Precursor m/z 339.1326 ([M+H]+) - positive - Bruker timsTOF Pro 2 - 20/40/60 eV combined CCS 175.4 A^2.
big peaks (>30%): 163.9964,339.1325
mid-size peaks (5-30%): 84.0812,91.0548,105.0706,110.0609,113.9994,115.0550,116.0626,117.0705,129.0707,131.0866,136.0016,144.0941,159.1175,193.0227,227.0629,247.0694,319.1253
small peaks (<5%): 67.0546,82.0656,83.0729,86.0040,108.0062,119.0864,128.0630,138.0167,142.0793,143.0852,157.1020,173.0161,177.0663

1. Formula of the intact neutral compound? C17H17F3N2O2
2. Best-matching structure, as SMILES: Cc1ccccc1C1CCN(C(=O)c2ncoc2C(F)(F)F)CC1
